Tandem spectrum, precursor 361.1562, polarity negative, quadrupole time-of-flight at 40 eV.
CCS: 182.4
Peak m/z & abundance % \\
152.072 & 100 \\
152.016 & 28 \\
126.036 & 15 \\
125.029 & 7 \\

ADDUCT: [M-H]-
NEUTRAL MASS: 362.1642
FORMULA: C19H23FN2O4
FRAGMENTS: 152.072 C8H10NO2-, 152.016 C7H3FNO2-, 126.036 C6H5FNO-
GROUPS: amide; imide; benzene ring; aryl fluoride
SMILES: CCOc1cc(F)ccc1NC(=O)C(C)N1C(=O)C2CCCCC2C1=O
